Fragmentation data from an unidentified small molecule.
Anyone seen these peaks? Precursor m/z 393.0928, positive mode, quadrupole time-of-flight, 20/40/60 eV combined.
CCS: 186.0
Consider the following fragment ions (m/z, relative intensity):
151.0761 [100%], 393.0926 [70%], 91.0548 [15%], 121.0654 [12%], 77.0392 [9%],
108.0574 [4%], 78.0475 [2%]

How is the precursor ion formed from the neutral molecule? [M+H]+. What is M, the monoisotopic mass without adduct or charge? 392.0848. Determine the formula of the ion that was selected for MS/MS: C17H22BrN4O2+. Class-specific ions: 91.0548 = benzyl/tropylium, 77.0392 = phenyl. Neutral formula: C17H21BrN4O2. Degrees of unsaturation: 9. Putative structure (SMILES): COc1cc(CN2CCC(Nc3ncncc3Br)C2)cc(OC)c1.
